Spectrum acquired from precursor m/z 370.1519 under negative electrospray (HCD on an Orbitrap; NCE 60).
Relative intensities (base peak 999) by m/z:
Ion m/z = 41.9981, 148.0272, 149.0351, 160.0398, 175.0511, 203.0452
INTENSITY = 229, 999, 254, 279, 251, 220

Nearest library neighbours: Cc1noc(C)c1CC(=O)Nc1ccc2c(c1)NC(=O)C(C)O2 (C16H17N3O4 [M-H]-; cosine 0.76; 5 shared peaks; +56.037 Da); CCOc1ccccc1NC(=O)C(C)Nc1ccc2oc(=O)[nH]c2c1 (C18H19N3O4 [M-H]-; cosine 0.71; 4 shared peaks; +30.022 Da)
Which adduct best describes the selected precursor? [M-H]-
Formulas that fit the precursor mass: C18H21N5O4 (-0.5 ppm), C13H24F3N5O2S (-3.0 ppm), C19H17N9 (-4.1 ppm), C15H28ClF2N3OS (-4.8 ppm); 36 CHNOPSFCl formulas within 5 ppm
Deduce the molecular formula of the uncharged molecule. C18H21N5O4
Assigned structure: C1CN(C(=O)Nc2ccc3c(c2)NC(=O)C(C)O3)CCC1c1nc(C)no1
